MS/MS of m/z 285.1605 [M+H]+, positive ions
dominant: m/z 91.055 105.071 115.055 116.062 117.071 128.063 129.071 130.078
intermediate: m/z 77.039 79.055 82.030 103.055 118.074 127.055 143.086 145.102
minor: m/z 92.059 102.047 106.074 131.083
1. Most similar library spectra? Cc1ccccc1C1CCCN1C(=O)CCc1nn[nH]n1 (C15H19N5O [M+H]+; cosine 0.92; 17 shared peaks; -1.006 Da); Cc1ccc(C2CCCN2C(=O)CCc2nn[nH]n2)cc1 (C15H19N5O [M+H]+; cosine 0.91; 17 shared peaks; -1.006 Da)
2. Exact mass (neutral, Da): 284.1525
3. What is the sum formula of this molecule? C17H20N2O2
4. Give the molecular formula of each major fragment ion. 129.071 C10H9+; 117.071 C9H9+; 115.055 C9H7+; 105.071 C8H9+; 91.055 C7H7+
5. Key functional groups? amide; benzene ring
6. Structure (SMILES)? Cc1noc(C)c1C(=O)NCC1CCCc2ccccc21
7. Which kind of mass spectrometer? Bruker timsTOF Pro 2
8. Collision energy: 60 eV
9. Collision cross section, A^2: 164.1
